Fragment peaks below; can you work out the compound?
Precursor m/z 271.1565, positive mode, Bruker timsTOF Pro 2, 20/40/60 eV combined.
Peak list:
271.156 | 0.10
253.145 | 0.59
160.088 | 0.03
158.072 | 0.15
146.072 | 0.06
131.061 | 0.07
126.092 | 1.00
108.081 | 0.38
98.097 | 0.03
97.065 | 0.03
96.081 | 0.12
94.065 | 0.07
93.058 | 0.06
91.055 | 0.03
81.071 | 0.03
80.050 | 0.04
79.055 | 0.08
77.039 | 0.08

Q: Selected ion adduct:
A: [M+H]+
Q: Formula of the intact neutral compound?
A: C15H18N4O
Q: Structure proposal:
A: OC1CN(Cc2ncnn2-c2ccccc2)CC12CC2
Q: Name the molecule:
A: 5-[(1-phenyl-1H-1,2,4-triazol-5-yl)methyl]-5-azaspiro[2.4]heptan-7-ol
